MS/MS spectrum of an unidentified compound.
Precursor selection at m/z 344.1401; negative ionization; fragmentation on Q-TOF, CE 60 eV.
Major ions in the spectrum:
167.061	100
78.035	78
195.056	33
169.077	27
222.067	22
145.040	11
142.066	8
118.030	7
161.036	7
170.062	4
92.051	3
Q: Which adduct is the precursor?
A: [M-H]-
Q: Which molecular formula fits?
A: C21H19N3O2
Q: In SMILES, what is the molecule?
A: CC(NC(=O)c1ccccc1NC(=O)c1ccncc1)c1ccccc1
Q: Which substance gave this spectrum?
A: N-{2-[(1-phenylethyl)carbamoyl]phenyl}pyridine-4-carboxamide
